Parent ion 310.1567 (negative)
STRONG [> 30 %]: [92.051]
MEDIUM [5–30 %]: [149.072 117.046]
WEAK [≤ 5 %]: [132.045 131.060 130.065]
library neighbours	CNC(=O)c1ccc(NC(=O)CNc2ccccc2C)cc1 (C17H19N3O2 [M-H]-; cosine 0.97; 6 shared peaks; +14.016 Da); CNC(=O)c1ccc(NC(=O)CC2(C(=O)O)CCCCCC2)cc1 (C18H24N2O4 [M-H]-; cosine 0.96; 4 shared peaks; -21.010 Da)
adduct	[M-H]-
neutral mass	311.1634
formula	C18H21N3O2
smiles	Cc1cccc(NCC(=O)Nc2ccc(C(=O)NC)cc2)c1C
instrument	Bruker timsTOF Pro 2
collision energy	60 eV
ccs	185.9
